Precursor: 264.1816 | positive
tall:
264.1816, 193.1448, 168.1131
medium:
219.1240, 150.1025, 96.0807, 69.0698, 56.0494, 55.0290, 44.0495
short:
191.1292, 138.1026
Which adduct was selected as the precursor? [M+H]+. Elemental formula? C13H21N5O. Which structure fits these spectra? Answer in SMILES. CCNC(=O)N1CCn2c(nnc2C2CCCC2)C1. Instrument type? Orbitrap ID-X, MSn scans merged into one pseudo-MS2. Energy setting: stepped or merged NCE 20/40/45/60.
